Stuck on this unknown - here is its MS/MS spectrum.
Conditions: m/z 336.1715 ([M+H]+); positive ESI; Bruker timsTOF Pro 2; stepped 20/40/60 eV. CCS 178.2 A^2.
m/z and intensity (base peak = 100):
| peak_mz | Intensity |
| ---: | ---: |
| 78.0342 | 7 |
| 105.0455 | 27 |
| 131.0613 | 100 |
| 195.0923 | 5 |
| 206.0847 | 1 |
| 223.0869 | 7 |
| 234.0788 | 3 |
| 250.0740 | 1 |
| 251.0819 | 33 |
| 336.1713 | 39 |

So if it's [M+H]+, the molecule itself is 336.1715 - 1.0073 = 335.1642 Da.
10 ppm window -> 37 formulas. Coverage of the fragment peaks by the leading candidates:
C18H26NO3P -2.4 ppm, 100%
C20H21N3O2 +2.5 ppm, 100%
C19H26ClNO2 -2.9 ppm, 100%
C13H18FN9O +7.1 ppm, 99%
Tied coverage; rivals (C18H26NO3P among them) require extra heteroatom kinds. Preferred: C20H21N3O2, +2.5 ppm, RDBE 12.
With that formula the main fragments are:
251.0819 C15H11N2O2+, loss of C5H11N
223.0869 C14H11N2O+, loss of C6H11NO
195.0923 C13H11N2+, loss of C7H11NO2
131.0613 C8H7N2+, loss of C12H15NO2
78.0342 C5H4N+, loss of C15H18N2O2
Compound: CCN(C(=O)c1cccc(OCc2cn3ccccc3n2)c1)C1CC1; Formula: C20H21N3O2
